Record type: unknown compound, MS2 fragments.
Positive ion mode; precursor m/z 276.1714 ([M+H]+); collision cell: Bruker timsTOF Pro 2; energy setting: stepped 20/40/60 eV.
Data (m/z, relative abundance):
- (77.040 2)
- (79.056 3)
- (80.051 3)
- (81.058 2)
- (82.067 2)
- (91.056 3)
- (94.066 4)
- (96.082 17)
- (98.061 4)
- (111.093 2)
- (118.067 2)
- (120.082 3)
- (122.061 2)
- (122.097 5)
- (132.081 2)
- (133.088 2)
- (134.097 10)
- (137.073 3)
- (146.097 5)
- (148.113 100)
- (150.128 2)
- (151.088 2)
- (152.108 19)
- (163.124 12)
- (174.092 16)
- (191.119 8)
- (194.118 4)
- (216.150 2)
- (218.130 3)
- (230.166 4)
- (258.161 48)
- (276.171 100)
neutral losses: H2O (water) to 258.161
formula: C15H21N3O2
smiles: C1N(CC#CC)CCCC1(O)Cc1nc(C2CC2)no1
